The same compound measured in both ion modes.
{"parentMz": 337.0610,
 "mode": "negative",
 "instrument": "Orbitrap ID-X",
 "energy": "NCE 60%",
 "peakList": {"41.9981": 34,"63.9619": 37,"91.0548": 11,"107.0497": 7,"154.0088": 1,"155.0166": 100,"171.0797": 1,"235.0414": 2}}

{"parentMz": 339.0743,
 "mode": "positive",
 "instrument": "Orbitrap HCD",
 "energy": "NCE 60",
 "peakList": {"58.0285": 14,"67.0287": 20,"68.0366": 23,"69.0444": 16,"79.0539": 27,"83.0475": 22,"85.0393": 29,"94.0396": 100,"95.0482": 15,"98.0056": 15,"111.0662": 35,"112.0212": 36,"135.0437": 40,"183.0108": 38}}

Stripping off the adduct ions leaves 338.0683 from 337.0610 as [M-H]-, 338.0670 from 339.0743 as [M+H]+.
formula	C13H14N4O5S
fragments	from the [M+H]+ precursor, 183.0108 C8H7O3S+; 135.0437 C8H7O2+; 111.0662 C4H7N4+; 94.0396 C4H4N3+; 79.0539 C6H7+
smiles	Cc1cc(S(=O)(=O)Nc2cnn(CC(N)=O)c2)ccc1C(=O)O
